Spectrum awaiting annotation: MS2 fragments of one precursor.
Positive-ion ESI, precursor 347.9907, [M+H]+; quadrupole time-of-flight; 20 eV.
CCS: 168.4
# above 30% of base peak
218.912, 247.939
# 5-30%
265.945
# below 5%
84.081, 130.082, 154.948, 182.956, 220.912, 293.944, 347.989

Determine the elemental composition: C12H14BrNO4S. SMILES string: O=C(O)CN(CC1CC1)S(=O)(=O)c1ccc(Br)cc1.
